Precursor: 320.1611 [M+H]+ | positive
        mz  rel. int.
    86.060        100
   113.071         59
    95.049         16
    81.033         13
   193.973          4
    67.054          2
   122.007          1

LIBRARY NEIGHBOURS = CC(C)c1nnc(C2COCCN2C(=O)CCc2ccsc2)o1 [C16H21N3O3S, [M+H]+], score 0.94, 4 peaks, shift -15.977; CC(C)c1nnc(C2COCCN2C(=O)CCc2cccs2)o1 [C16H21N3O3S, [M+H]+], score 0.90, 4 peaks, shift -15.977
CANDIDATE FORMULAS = C9H21N9O2S (-0.2 ppm), C13H22FN3O5 (-1.6 ppm), C16H21N3O4 (+1.9 ppm), C14H23F2N3OS (+2.6 ppm), C14H18FN7O (-5.8 ppm); 30 CHNOPSFCl formulas within 10 ppm
FORMULA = C16H21N3O4
FRAGMENTS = 113.071 C5H9N2O+, 95.049 C6H7O+, 86.060 C4H8NO+
GROUPS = amide; morpholine; furan
SMILES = CC(C)c1nnc(C2COCCN2C(=O)CCc2ccoc2)o1
NAME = 3-(furan-3-yl)-1-{3-[5-(propan-2-yl)-1,3,4-oxadiazol-2-yl]morpholin-4-yl}propan-1-one
INSTRUMENT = Bruker timsTOF Pro 2
COLLISION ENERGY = 40 eV
CCS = 169.1
